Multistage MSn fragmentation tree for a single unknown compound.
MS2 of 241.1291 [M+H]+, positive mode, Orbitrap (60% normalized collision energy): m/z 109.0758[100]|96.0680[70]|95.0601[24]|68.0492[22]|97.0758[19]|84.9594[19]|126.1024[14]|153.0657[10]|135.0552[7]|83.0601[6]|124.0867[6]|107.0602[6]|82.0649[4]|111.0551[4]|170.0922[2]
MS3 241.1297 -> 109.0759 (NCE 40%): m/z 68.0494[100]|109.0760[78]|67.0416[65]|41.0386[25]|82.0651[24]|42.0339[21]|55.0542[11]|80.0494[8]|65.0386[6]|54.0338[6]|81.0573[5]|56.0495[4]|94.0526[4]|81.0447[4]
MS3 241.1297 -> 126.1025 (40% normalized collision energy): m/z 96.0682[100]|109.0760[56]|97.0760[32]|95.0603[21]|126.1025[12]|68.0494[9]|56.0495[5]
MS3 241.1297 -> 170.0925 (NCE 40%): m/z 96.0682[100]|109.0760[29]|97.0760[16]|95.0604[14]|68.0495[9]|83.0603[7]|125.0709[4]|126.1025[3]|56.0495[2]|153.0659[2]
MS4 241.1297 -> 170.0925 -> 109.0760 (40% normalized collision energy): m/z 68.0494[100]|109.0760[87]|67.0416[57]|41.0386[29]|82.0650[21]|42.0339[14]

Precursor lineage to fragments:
C10H17N4O3+ -(C4H8N2O3)-> C6H9N2+
C10H17N4O3+ -(C4H5NO3)-> C6H12N3+
C10H17N4O3+ -(C3H5NO)-> C7H12N3O2+ -(CH3NO2)-> C6H9N2+
Formula: C10H16N4O3. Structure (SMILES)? n1(C)cncc1CC(NC(=O)CCN)C(=O)O. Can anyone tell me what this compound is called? Anserine.
